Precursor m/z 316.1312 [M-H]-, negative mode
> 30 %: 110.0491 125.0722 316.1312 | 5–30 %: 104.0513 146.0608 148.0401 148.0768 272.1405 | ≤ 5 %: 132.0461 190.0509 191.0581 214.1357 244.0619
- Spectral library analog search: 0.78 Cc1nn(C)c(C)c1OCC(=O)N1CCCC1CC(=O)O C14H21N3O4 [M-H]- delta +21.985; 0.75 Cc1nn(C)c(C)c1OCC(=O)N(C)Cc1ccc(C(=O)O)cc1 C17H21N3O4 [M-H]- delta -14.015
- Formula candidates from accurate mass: C16H19N3O4 (+2.9 ppm), C16H20ClN5 (-7.1 ppm), C9H16FN9O3 (+7.8 ppm); 41 CHNOPSFCl formulas within 10 ppm
- Which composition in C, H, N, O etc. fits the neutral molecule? C16H19N3O4
- What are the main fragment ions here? 148.0768 C9H10NO-; 125.0722 C6H9N2O-; 110.0491 C5H6N2O-
- Best-matching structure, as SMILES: Cc1nn(C)c(C)c1OCC(=O)NCc1cccc(C(=O)O)c1
- Instrument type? Bruker timsTOF Pro 2
- Energy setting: 20/40/60 eV combined
- CCS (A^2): 173.9
